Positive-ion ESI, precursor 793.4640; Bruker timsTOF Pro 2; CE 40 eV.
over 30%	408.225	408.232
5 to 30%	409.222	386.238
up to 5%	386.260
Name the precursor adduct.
[2M+Na]+
Top-ranked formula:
C22H31N3O3
